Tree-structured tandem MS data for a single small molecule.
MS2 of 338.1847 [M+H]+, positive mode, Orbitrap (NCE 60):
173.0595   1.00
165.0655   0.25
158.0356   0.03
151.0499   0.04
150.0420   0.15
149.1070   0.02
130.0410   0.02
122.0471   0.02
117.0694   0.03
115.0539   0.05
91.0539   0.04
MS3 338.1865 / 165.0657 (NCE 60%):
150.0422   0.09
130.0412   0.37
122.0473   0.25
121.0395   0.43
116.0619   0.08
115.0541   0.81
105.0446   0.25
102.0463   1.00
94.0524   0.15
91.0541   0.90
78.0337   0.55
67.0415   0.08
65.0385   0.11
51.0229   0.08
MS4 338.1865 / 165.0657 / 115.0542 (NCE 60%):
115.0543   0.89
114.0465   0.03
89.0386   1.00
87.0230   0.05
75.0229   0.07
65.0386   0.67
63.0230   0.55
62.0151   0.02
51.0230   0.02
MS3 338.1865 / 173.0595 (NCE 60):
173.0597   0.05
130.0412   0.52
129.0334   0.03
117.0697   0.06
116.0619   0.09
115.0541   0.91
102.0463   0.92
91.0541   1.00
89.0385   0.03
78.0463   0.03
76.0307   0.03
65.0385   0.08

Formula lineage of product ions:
C20H24N3O2+, minus C9H15N3 gives C11H9O2+
{"formula": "C20H23N3O2", "smiles": "CCc1ccc2occ(C(=O)N3CCCC3c3cn(C)nc3C)c2c1"}
